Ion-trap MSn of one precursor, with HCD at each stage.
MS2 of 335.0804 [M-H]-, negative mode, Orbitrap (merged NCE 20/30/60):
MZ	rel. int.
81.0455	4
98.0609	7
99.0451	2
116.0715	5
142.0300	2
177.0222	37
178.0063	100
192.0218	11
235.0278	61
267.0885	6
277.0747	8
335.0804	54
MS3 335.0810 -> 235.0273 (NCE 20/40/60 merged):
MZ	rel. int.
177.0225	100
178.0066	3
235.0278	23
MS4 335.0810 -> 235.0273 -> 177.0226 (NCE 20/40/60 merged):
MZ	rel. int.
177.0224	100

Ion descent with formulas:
C16H16ClN2O4- -(C5H8O2)-> C11H8ClN2O2- -(C2H2O2)-> C9H6ClN2-
Formula	C16H17ClN2O4
Smiles	O=C(O)CCCCNC(=O)COc1ccc(Cl)c2cccnc12
